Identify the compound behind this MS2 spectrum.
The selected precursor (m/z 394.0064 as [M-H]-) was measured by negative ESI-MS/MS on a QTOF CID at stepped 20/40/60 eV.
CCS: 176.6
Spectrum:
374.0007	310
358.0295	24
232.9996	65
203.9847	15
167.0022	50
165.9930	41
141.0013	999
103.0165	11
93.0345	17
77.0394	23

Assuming [M-H]-, what neutral mass results? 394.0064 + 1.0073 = 395.0137 Da.
Accurate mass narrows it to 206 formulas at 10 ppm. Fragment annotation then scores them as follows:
C13H15Cl2F4NO2S 0.0 ppm, 100%
C13H9ClF3N3O6 +1.2 ppm, 100%
C16H11ClFN3O4S -1.5 ppm, 100%
C10H10ClF4N3O7 -1.7 ppm, 100%
No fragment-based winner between C16H11ClFN3O4S and C13H9ClF3N3O6; C16H11ClFN3O4S is assigned (-1.5 ppm, RDBE 12).
Interpreting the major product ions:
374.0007 C16H9ClN3O4S-, loss of hydrogen fluoride (FH)
141.0013 C6H5O2S-, loss of C10H5ClFN3O2
Fragment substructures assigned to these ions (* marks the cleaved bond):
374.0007 *c1ccc(C(=O)Oc2cc(N)n(S(=O)(=O)c3ccccc3)n2)c(Cl)c1
141.0013 *S(=O)(=O)c1ccccc1
We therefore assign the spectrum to Nc1cc(OC(=O)c2ccc(F)cc2Cl)nn1S(=O)(=O)c1ccccc1, a compound of formula C16H11ClFN3O4S.
